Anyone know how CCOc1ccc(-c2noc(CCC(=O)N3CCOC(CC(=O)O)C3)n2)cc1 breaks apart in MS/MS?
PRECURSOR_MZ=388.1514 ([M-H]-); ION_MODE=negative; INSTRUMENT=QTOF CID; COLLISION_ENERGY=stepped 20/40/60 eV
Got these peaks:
110.0611 / 6 [C6H8NO-], 118.0295 / 8, 144.0668 / 24 [C6H10NO3-], 213.0662 / 9 [C12H9N2O2-], 261.0885 / 95, 304.1317 / 7 [C15H18N3O4-], 344.1623 / 6 [C18H22N3O4-], 388.1517 / 100 [C19H22N3O6-]
